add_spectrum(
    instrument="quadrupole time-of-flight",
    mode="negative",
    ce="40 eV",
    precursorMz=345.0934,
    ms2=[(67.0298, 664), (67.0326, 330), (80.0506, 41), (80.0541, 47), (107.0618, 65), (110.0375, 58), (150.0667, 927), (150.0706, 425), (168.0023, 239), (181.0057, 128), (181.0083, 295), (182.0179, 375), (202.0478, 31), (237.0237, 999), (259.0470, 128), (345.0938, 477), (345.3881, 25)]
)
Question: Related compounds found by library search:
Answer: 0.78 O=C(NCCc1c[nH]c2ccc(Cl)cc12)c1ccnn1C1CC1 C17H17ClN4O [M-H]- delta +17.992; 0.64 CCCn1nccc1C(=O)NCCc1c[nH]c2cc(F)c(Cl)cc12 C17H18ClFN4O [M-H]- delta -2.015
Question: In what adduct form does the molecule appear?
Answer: [M-H]-
Question: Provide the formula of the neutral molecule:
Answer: C17H16ClFN4O
Question: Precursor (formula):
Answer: C17H15ClFN4O-
Question: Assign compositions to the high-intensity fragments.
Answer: 237.0237 C11H7ClFN2O-, 150.0667 C7H8N3O-, 67.0298 C3H3N2-
Question: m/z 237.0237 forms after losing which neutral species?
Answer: C6H8N2
Question: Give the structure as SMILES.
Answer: O=C(NCCc1c[nH]c2c(F)cc(Cl)cc12)c1ccnn1C1CC1
